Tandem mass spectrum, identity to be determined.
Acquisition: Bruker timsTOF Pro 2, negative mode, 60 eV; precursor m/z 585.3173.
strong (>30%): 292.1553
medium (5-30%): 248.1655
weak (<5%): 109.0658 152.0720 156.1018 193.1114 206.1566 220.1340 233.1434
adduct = [2M-H]-
formula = C16H23NO4
smiles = CC(C)c1occc1C(=O)N1CCC(CCC(=O)O)CC1
